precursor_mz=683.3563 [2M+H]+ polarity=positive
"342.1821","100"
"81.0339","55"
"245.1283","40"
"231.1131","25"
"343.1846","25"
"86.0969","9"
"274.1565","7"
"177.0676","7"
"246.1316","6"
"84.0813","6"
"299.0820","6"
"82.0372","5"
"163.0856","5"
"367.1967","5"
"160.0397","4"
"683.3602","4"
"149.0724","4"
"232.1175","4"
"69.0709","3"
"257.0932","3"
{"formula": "C19H23N3O3", "fragments": "342.1821 C19H24N3O3+; 245.1283 C14H17N2O2+; 81.0339 C5H5O+", "smiles": "CC1CC(NC(=O)NCc2cccc(C(=O)NCc3ccco3)c2)C1", "name": "N-[(furan-2-yl)methyl]-3-({[(3-methylcyclobutyl)carbamoyl]amino}methyl)benzamide", "instrument": "Bruker timsTOF Pro 2", "collision_energy": "20/40/60 eV combined", "ccs": "257.4"}
